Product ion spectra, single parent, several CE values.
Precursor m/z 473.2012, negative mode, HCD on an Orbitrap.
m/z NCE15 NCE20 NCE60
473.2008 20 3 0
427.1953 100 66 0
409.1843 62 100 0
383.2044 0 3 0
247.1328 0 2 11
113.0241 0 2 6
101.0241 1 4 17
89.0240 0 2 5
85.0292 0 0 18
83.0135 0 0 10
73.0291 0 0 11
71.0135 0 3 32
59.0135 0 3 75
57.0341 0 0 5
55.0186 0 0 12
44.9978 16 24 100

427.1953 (C21H31O9-) is most intense at low collision energy but is overtaken by 44.9978 (CHO2-) at high collision energy.
1. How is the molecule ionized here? [M+HCOO]-
2. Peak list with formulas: 427.1953 C21H31O9-, 409.1843 C21H29O8-, 247.1328 C15H19O3-, 101.0241 C4H5O3-, 85.0292 C4H5O2-, 73.0291 C3H5O2-, 71.0135 C3H3O2-, 59.0135 C2H3O2-
3. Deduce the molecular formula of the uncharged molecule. C21H32O9
4. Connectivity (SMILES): O=C1OC2CC(C)=C(C(C)CCCOC3OC(CO)C(O)C(O)C3O)C(O)C2C1=C
